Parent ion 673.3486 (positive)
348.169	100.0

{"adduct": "[2M+Na]+", "neutral_mass": "325.1790", "formula": "C19H23N3O2", "fragments": "348.169 C19H23N3NaO2+", "instrument": "Bruker timsTOF Pro 2", "collision_energy": "stepped 20/40/60 eV", "ccs": "257.1"}
